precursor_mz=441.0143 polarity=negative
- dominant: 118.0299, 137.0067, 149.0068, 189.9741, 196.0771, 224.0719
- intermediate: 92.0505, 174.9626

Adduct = [M-H]-
Neutral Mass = 442.0213
Candidate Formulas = C21H15ClN2O3S2 (+0.7 ppm), C13H16ClF4O8P (+1.9 ppm), C19H11N2O9P (+3.1 ppm); 199 CHNOPSFCl formulas within 5 ppm
Formula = C21H15ClN2O3S2
Smiles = O=C1C(c2ccccc2)SC(=NS(=O)(=O)c2ccc(Cl)cc2)N1c1ccccc1
Name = 4-chloro-N-[(2Z)-4-oxo-3,5-diphenyl-1,3-thiazolidin-2-ylidene]benzenesulfonamide
Instrument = Orbitrap ID-X
Collision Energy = NCE 60%
